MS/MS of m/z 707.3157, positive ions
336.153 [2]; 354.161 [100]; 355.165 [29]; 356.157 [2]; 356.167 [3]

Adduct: [2M+H]+
Neutral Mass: 353.1540
Formula: C20H20FN3O2
Precursor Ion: C40H41F2N6O4+
Fragments: 354.161 C20H21FN3O2+
Instrument: Bruker timsTOF Pro 2
Collision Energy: stepped 20/40/60 eV
Ccs: 253.3
